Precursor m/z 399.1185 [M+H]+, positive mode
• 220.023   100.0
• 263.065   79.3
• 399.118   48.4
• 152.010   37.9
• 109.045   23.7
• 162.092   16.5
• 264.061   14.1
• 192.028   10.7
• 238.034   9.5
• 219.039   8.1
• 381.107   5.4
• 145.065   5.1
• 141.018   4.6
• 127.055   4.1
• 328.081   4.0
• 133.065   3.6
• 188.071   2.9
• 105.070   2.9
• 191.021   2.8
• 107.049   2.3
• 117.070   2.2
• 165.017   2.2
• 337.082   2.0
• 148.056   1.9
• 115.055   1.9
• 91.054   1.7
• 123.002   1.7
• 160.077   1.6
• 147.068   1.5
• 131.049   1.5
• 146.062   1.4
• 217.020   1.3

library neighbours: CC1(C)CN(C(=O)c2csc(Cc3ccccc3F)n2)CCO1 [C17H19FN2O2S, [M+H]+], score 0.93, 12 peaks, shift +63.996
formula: C21H19FN2O3S
diagnostic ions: 109.045 = fluorobenzyl
smiles: O=C(c1csc(Cc2ccccc2F)n1)N1CCOC(c2cccc(O)c2)C1
instrument: Bruker timsTOF Pro 2
collision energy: stepped 20/40/60 eV
ccs: 195.1
